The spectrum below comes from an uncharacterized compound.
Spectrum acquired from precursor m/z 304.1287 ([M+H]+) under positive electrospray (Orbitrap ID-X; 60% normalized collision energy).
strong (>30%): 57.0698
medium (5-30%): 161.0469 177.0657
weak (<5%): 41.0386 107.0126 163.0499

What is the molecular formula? C15H17N3O4
Proposed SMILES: CC(C)(C)C(=O)Nc1nnc(-c2ccc3c(c2)OCCO3)o1
